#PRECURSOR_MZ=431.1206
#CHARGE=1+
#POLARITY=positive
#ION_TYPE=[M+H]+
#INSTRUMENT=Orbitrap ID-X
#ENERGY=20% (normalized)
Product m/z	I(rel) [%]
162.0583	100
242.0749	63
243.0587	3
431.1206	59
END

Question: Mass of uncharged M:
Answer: 430.1133
Question: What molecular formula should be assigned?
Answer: C20H22N4O3S2
Question: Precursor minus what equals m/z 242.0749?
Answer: C7H11NO3S
Question: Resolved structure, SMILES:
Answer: c1cccnc1CN(C(=O)C1CCCCN1S(C)(=O)=O)c1nc2ccccc2s1
